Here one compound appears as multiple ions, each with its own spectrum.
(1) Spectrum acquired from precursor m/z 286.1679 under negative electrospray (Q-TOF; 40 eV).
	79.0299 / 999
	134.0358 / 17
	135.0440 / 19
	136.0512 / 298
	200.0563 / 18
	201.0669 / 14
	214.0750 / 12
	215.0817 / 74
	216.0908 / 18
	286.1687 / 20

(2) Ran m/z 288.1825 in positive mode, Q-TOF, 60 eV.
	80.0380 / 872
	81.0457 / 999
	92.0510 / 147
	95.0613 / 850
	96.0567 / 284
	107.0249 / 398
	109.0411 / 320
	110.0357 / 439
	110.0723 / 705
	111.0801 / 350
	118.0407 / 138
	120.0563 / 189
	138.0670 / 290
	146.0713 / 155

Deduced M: 287.1752 from 286.1679 as [M-H]-, 287.1752 from 288.1825 as [M+H]+.
FORMULA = C15H21N5O
FRAGMENTS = from the [M+H]+ precursor, 110.0723 C5H8N3+; 107.0249 C5H3N2O+; 95.0613 C5H7N2+; 81.0457 C4H5N2+; 80.0380 C4H4N2+
SMILES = c1nnccc1C(=O)Nc1cnn(CCC(C)C)c1CC
